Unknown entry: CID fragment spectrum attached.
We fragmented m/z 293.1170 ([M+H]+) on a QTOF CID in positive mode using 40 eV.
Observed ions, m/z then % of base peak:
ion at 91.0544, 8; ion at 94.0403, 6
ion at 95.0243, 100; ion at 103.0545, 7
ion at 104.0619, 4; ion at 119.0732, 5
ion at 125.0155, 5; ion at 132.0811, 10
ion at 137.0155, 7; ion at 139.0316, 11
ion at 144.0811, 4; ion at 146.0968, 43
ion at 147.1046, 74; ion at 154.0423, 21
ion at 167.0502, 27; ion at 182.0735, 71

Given [M+H]+, one obtains M = 293.1170 - 1.0073 = 292.1097 Da.
Of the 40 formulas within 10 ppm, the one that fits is C14H17ClN4O (+2.2 ppm, RDBE 8).
Diagnostic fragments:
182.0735 C10H13ClN+, loss of C4H5N3O
154.0423 C8H9ClN+, loss of C6H9N3O
147.1046 C10H13N+, loss of C4H5ClN3O
146.0968 C10H12N+, loss of C4H6ClN3O
95.0243 C4H3N2O+, loss of C10H15ClN2
Annotated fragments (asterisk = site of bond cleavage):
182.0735 *C(CN(C)C)c1ccc(Cl)cc1
154.0423 *CC(N*)c1ccc(Cl)cc1
147.1046 *c1ccc(C(*)CN(C)C)cc1
146.0968 *c1ccc(C(*)CN(C)C)cc1
What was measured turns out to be CN(C)CC(NC(=O)c1cc[nH]n1)c1ccc(Cl)cc1, i.e. C14H17ClN4O.
